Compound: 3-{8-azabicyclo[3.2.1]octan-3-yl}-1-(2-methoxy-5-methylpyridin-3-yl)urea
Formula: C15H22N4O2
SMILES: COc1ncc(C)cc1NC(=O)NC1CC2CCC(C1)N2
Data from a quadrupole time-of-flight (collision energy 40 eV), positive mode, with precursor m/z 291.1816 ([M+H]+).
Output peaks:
67.054 13
68.049 4
77.039 34
84.082 4
91.055 25
93.071 34
107.061 7
110.097 46
124.063 100
135.090 4
136.098 4
139.087 52
150.043 33
150.047 4
165.066 83
182.095 4
